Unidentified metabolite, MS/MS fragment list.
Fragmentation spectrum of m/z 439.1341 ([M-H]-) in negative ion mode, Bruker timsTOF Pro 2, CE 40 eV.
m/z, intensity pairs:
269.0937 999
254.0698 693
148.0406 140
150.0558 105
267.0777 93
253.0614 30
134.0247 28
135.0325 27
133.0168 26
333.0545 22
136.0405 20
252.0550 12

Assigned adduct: [M-H]-. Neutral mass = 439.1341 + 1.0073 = 440.1414 Da.
268 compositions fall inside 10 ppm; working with C23H24N2O5S (+1.8 ppm; RDBE 13).
Identify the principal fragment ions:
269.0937 C15H13N2O3-, loss of C8H10O2S
267.0777 C15H11N2O3-, loss of C8H12O2S
150.0558 C8H8NO2-, loss of C15H15NO3S
148.0406 C8H6NO2-, loss of C15H17NO3S
It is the C23H24N2O5S compound drawn as COc1cc(CNC(=O)c2ccccc2NS(C)(=O)=O)ccc1OCc1ccccc1.
